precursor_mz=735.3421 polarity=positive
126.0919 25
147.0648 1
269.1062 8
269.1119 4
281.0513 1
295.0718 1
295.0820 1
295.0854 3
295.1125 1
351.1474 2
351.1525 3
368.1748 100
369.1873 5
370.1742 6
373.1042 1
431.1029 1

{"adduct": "[2M+H]+", "formula": "C16H25N5O3S", "fragments": "368.1748 C16H26N5O3S+; 126.0919 C7H12NO+", "groups": "amide; urea; piperidine; thiazole", "smiles": "CC(C)CNC(=O)N1CCCC(CC(=O)Nc2ncc(C(N)=O)s2)C1", "instrument": "Bruker timsTOF Pro 2", "collision_energy": "40 eV", "ccs": "252.2"}
